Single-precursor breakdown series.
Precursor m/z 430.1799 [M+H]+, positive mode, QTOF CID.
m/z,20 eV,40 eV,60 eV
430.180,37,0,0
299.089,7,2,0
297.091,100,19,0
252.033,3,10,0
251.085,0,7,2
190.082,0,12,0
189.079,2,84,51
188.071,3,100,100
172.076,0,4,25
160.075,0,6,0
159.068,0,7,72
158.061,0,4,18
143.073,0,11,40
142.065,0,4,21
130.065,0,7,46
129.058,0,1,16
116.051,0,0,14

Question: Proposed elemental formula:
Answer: C22H27N3O4S
Question: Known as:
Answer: N,N-dimethyl-4-(morpholin-4-yl)-3-(1,2,3,4-tetrahydroquinoline-1-carbonyl)benzene-1-sulfonamide
Question: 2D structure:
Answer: C1COCCN1c1ccc(S(=O)(=O)N(C)C)cc1C(=O)N1CCCc2ccccc21
